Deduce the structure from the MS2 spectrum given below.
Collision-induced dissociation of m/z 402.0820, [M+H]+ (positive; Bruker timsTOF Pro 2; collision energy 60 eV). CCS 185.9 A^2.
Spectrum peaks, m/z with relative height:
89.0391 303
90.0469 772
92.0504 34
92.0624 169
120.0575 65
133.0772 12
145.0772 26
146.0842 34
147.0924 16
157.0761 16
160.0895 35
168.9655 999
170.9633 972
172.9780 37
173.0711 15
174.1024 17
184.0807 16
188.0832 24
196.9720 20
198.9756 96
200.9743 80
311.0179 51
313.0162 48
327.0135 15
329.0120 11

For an [M+H]+ ion, the uncharged species has mass 402.0820 - 1.0073 = 401.0747 Da.
The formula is C19H20BrN3O2 (+2.1 ppm, RDBE 11).
Assigned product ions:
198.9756 C8H8BrO+, loss of C11H13N3O
168.9655 C7H6Br+, loss of C12H15N3O2
160.0895 C9H10N3+, loss of C10H11BrO2
146.0842 C9H10N2+, loss of C10H11BrNO2
92.0624 C7H8+, loss of C12H13BrN3O2
90.0469 C7H6+, loss of C12H15BrN3O2
89.0391 C7H5+, loss of C12H16BrN3O2
Give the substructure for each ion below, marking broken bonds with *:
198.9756 *Cc1cc(Br)ccc1OC
168.9655 *Cc1cc(Br)ccc1*
So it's c1c(Br)ccc(OC)c1CN(C)Cc1cc(=O)n2cc(C)ccc2n1, which fits C19H20BrN3O2.
